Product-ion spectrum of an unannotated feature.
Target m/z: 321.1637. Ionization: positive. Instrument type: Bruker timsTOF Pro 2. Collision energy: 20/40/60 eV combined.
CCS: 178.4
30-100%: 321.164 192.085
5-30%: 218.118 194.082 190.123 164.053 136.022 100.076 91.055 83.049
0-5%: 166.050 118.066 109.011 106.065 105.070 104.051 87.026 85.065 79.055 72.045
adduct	[M+H]+
neutral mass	320.1558
diagnostic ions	91.055 = benzyl/tropylium
formula	C17H24N2O2S
name	N-[(oxolan-2-yl)methyl]-2-phenyl-2-(thiomorpholin-4-yl)acetamide
smiles	c1ccccc1C(C(=O)NCC1CCCO1)N1CCSCC1
